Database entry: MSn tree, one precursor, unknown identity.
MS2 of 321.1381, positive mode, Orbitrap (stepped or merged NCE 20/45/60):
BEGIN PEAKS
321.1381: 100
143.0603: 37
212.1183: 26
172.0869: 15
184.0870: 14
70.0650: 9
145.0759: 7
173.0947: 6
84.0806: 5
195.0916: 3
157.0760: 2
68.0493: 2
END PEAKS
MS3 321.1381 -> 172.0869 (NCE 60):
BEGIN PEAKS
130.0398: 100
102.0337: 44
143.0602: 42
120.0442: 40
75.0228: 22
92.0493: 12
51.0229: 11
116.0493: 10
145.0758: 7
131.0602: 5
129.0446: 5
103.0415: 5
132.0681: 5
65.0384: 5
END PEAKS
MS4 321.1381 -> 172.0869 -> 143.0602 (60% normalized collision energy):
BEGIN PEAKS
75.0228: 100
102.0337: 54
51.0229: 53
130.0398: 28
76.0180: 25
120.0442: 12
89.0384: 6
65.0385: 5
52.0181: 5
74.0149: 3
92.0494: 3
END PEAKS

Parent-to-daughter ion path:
C15H21N4O2S+ -(C5H11NO2S)-> C10H10N3+ -(CH3N)-> C9H7N2+
Question: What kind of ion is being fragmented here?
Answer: [M+H]+
Question: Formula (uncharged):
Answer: C15H20N4O2S
Question: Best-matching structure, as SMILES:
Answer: Cc1nc2ccccc2nc1N1CCC(N(C)S(C)(=O)=O)C1
